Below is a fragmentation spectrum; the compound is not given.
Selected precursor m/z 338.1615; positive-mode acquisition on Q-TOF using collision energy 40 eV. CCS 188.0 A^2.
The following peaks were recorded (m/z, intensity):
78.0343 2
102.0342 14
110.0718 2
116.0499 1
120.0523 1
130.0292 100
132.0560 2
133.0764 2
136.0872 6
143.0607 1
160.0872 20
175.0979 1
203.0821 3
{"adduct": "[M+H]+", "formula": "C18H19N5O2", "groups": "amide, methoxy, nitrile, benzene ring, pyrrolidine", "smiles": "c1(C2CC(OC)CN2C(=O)c2ccc(C#N)cc2)nc(C2CC2)n[nH]1", "name": "4-[(2S,4R)-2-(3-cyclopropyl-1H-1,2,4-triazol-5-yl)-4-methoxypyrrolidine-1-carbonyl]benzonitrile"}
